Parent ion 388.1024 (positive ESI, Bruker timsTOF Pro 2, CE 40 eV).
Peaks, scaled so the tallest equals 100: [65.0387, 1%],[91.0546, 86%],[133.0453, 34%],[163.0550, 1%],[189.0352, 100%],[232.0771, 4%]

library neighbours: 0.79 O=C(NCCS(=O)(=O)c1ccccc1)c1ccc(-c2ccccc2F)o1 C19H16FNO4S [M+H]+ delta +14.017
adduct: [M+H]+
formula: C20H18FNO4S
fragments: 232.0771 C13H11FNO2+; 189.0352 C11H6FO2+; 133.0453 C9H6F+; 91.0546 C7H7+
smiles: c1cccc(CS(=O)(=O)CCNC(=O)c2ccc(-c3ccccc3F)o2)c1
